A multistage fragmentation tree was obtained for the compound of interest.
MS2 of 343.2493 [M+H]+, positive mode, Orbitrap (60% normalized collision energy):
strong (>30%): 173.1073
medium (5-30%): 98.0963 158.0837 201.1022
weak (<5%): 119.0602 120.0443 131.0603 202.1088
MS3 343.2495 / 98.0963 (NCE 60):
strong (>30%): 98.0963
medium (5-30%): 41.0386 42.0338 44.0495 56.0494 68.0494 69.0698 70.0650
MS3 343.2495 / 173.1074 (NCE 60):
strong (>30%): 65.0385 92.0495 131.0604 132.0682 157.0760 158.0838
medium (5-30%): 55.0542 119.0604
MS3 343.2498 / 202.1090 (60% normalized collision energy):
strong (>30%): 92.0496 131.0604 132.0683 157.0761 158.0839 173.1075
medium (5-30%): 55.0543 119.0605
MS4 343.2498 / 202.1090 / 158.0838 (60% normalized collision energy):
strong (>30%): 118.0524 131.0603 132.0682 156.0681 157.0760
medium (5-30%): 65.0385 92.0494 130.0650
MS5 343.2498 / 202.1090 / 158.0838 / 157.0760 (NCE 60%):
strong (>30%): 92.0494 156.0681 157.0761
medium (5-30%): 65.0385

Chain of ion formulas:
C20H31N4O+, minus C14H19N3O gives C6H12N+
C20H31N4O+, minus C9H18N2O gives C11H13N2+
C20H31N4O+, minus C8H17N2 gives C12H14N2O+, minus C2H4O gives C10H10N2+, minus H gives C10H9N2+
{"formula": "C20H30N4O", "smiles": "c1cccc2[nH]c(CC(C)(C)C(=O)N3CCC(CN(C)C)CC3)nc12"}
